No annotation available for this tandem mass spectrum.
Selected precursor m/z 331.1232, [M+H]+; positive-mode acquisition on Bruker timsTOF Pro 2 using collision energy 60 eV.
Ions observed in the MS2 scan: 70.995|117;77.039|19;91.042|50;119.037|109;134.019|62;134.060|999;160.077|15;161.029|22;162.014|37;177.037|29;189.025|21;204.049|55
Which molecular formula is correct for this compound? C16H18N4O2S
Structure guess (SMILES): COc1ccc(-c2nc(CN(C)Cc3noc(C)n3)cs2)cc1
